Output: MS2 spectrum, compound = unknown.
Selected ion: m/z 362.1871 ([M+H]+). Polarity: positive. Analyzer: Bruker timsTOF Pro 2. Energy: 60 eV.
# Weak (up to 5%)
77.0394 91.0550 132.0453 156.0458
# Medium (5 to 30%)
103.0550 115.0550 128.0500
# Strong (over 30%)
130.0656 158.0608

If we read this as [M+H]+, the neutral should be 362.1871 - 1.0073 = 361.1798 Da.
Of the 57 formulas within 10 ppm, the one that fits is C22H23N3O2 (+2.2 ppm, RDBE 13).
Fragment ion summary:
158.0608 C10H8NO+, loss of C12H16N2O
130.0656 C9H8N+, loss of C13H16N2O2
128.0500 C9H6N+, loss of C13H18N2O2
103.0550 C8H7+, loss of C14H17N3O2
Parts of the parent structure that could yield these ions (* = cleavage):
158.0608 *Cc1cc2ccccc2[nH]c1=O
With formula C22H23N3O2, the structure that explains the spectrum is c1cccc(CC(=O)N2CCN(Cc3cc4ccccc4[nH]c3=O)CC2)c1.
